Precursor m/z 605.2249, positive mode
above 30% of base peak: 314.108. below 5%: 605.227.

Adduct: [2M+Na]+
Neutral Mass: 291.1183
Formula: C15H15F2N3O
Precursor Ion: C30H30F4N6NaO2+
Instrument: Bruker timsTOF Pro 2
Collision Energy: stepped 20/40/60 eV
Ccs: 287.3
